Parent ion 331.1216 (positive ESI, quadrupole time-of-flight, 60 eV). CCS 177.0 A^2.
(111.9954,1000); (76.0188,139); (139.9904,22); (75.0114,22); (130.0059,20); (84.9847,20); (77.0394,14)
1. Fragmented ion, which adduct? [M+H]+
2. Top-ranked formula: C18H19ClN2O2
3. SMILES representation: O=C(c1ccc(Cl)cn1)N1CCC(COc2ccccc2)CC1
